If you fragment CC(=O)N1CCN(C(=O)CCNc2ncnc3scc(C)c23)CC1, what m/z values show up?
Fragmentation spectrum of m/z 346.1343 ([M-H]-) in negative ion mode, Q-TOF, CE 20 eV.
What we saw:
<productMz>127.0871 164.0286 169.0985 346.1341</productMz>
<y>0.071 1.000 0.070 0.262</y>
<label>"C6H11N2O-" "C7H6N3S-" "C8H13N2O2-" "C16H20N5O2S-"</label>
